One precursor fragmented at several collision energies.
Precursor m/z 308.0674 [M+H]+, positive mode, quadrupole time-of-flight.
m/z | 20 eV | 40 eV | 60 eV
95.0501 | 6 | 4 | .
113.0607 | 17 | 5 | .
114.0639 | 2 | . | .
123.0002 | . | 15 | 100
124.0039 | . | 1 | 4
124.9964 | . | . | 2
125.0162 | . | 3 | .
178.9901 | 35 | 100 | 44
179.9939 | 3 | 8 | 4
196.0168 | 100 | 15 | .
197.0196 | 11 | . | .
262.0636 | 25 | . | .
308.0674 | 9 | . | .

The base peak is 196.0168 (C9H7ClNO2+) when the collision energy is low and 123.0002 (C7H4Cl+) when it is high.
Fragments: 262.0636 C14H13ClNO2+; 196.0168 C9H7ClNO2+; 178.9901 C9H4ClO2+; 123.0002 C7H4Cl+; 113.0607 C6H9O2+
Formula: C15H14ClNO4
Smiles: C(=O)(NC(C)(C(=O)O)C1CC1)c1oc2ccccc2c1Cl
